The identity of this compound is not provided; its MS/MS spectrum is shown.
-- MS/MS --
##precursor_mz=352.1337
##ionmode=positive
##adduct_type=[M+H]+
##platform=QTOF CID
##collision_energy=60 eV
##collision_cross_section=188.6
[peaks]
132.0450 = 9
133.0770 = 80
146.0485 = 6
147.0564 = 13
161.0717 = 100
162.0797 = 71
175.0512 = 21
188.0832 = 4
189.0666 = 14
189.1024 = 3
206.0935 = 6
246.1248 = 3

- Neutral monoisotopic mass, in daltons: 351.1253
- Write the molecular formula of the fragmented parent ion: C16H22N3O4S+
- Formula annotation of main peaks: 162.0797 C9H10N2O+; 161.0717 C9H9N2O+; 133.0770 C8H9N2+
- Give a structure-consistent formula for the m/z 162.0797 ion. C9H10N2O+
- Product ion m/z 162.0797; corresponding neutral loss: C7H12NO3S
- Formula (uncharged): C16H21N3O4S
- What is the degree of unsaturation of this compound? 8
- Contained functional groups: amide; aniline nitrogen; benzene ring
- Which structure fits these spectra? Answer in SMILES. CN(C)c1nc2cc(C(=O)NCC3CCCS(=O)(=O)C3)ccc2o1
